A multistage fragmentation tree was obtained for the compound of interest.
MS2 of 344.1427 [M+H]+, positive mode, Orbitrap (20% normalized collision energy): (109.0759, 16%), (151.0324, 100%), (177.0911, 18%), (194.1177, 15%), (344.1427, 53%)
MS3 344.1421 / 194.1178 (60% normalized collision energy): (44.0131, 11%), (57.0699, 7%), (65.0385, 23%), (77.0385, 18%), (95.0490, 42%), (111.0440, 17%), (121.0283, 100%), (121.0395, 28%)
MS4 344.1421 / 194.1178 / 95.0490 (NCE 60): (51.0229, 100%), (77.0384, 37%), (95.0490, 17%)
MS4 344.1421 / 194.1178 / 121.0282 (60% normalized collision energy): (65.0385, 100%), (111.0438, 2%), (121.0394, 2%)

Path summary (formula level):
C18H22N3O2S+, minus C7H6N2S gives C11H16NO2+, minus C5H9NO gives C6H7O+
C18H22N3O2S+, minus C7H6N2S gives C11H16NO2+, minus C4H11N gives C7H5O2+
Formula: C18H21N3O2S
Smiles: CC(C)COc1ccc(C(=O)NC(=S)NCc2cccnc2)cc1
Name: N-(4-isobutoxybenzoyl)-N'-(3-pyridinylmethyl)thiourea
